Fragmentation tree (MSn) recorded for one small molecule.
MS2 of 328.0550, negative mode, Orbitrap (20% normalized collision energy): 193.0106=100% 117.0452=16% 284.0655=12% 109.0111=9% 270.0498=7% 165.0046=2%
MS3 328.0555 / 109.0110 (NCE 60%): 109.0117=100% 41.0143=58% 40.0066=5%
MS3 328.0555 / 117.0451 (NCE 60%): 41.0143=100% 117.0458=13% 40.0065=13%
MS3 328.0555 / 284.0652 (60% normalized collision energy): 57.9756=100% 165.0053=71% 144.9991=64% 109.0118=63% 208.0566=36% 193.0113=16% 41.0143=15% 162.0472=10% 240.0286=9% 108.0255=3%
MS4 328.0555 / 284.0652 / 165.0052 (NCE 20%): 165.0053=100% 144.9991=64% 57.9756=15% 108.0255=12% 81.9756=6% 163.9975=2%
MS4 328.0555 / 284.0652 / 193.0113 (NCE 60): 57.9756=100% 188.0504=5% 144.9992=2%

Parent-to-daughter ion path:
C16H11FN3O2S-, minus CO2 gives C15H11FN3S-
- State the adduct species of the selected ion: [M-H]-
- Chemical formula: C16H12FN3O2S
- Give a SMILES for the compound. c1(-c2nnc(SCC(=O)O)n2-c2ccccc2)ccc(F)cc1
